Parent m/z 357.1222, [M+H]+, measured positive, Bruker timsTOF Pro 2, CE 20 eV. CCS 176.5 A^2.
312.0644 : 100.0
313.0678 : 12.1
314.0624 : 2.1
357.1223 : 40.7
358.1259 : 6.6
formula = C16H21ClN2O5
fragments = 312.0644 C14H15ClNO5+
smiles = CN(C)CCN(CC(=O)O)C(=O)Cc1cc(Cl)c2c(c1)OCCO2
